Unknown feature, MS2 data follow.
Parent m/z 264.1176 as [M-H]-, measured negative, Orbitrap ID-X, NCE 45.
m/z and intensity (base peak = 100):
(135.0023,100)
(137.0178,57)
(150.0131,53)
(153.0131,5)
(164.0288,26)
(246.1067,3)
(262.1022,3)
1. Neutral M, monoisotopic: 265.1249
2. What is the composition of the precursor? C13H18N3OS-
3. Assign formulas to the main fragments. 150.0131 C6H4N3S-; 137.0178 C6H5N2S-; 135.0023 C6H3N2S-
4. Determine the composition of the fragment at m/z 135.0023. C6H3N2S-
5. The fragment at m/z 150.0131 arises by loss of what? C7H14O
6. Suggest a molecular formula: C13H19N3OS
7. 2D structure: CC(C)(C)CC(O)CNc1ncnc2ccsc12
